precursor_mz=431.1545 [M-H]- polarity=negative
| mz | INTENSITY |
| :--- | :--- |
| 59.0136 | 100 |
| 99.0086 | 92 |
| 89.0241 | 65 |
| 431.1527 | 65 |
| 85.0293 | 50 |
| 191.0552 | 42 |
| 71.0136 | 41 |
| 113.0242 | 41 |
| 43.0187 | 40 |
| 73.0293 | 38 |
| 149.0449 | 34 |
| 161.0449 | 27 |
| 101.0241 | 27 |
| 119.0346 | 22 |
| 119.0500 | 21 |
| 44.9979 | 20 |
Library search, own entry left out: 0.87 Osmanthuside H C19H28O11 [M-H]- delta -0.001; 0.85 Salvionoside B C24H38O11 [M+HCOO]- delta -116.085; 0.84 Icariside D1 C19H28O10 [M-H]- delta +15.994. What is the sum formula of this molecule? C19H28O11. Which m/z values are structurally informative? 113.0242 = hexuronic-acid or hexose ring fragment; 59.0136 = acetate or sugar cross-ring ion. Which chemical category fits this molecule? Carbohydrates and carbohydrate conjugates. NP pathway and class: Shikimates and Phenylpropanoids / Phenylethanoids (C6-C2). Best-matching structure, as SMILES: OCC1OC(OCCc2ccc(O)cc2)C(OC2OCC(O)(CO)C2O)C(O)C1O. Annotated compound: Darendoside A. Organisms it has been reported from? Scutellaria orientalis, Ajuga decumbens. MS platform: Orbitrap ID-X, MSn scans merged into one pseudo-MS2. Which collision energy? stepped or merged NCE 20/30/40/60.
